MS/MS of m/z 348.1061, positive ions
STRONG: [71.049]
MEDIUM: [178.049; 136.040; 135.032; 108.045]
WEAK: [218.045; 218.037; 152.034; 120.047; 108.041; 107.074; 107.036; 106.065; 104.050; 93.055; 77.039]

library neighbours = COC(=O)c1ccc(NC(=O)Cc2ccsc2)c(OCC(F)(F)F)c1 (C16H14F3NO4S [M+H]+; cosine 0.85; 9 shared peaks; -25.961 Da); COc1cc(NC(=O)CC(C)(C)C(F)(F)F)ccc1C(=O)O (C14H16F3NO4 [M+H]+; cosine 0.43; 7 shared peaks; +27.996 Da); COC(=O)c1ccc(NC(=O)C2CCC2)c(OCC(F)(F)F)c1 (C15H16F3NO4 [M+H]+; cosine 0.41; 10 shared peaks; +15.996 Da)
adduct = [M+H]+
candidate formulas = C11H18N5O6P (-1.9 ppm), C15H16F3NO5 (+2.2 ppm), C13H14ClN9O (-6.2 ppm), C21H14FNO3 (+8.8 ppm); 84 CHNOPSFCl formulas within 10 ppm
formula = C15H16F3NO5
diagnostic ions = 77.039 = phenyl
smiles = COC(=O)c1ccc(NC(=O)C2CCCO2)c(OCC(F)(F)F)c1
instrument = Bruker timsTOF Pro 2
collision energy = 60 eV
ccs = 174.2
